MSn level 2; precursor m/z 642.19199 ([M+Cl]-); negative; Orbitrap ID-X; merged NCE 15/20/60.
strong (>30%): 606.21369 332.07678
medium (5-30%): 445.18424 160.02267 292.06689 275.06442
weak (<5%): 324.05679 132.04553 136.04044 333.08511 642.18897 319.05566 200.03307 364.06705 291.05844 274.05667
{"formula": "C32H32F3N5O2S", "smiles": "CCN1CCN(Cc2ccc(NC(=O)c3ccc(C)c(NC(=O)c4cncc(-c5cccs5)c4)c3)cc2C(F)(F)F)CC1", "name": "ALW-II-41-27"}
